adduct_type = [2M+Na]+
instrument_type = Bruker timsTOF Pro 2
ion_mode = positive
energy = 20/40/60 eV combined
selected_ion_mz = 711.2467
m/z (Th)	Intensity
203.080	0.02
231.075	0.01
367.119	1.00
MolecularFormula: C17H17FN4O3.
